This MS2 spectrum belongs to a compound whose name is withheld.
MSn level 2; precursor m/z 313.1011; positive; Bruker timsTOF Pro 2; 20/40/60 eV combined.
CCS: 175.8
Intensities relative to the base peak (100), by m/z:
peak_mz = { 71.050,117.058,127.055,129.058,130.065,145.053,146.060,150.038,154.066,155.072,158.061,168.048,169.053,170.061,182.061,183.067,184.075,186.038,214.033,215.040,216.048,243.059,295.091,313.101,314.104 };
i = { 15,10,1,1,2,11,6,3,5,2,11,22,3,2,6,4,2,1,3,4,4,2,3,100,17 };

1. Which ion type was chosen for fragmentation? [M+H]+
2. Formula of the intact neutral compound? C17H16N2O2S
3. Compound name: 5-{[2-(oxolan-2-yl)-1,3-thiazol-4-yl]methoxy}quinoline
4. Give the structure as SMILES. c1cc(OCc2csc(C3CCCO3)n2)c2cccnc2c1
